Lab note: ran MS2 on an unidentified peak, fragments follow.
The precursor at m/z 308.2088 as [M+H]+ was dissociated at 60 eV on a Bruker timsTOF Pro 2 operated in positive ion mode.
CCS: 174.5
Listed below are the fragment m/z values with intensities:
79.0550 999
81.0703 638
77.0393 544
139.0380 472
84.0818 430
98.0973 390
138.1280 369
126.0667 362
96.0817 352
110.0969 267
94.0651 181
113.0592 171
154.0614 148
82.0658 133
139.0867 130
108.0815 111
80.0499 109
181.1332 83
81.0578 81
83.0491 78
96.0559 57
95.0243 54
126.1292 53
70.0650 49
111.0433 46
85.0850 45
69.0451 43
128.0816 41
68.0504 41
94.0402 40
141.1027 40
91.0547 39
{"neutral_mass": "307.2008", "precursor_ion": "C15H26N5O2+", "fragments": "139.0380 C5H5N3O2+; 138.1280 C9H16N+; 126.0667 C5H8N3O+; 98.0973 C6H12N+; 84.0818 C5H10N+; 81.0703 C6H9+; 79.0550 C6H7+; 77.0393 C6H5+", "diagnostic_ions": "84.0818 = tetrahydropyridinium (piperidine type)", "formula": "C15H25N5O2", "rdbe": "6", "groups": "methoxy, tertiary amine, urea, piperidine, pyrazole", "smiles": "COc1nn(C)cc1NC(=O)NCC1CCCCN1C1CC1"}
